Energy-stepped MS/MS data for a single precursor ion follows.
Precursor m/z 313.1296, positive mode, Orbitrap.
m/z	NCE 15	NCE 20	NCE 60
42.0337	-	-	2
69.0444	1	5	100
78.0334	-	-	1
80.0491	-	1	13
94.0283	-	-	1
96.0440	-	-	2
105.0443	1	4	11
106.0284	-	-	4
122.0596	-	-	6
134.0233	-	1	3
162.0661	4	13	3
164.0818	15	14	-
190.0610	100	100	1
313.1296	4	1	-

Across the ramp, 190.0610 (C9H8N3O2+) is the base peak at the low end and 69.0444 (C3H5N2+) at the high end.
Adduct	[M+H]+
Fragments	190.0610 C9H8N3O2+, 164.0818 C8H10N3O+, 162.0661 C8H8N3O+, 105.0443 C6H5N2+, 80.0491 C5H6N+, 69.0444 C3H5N2+
Formula	C16H16N4O3
Smiles	c1cc(C(=O)Nc2ccc(OC)cc2)n(Cc2noc(C)n2)c1
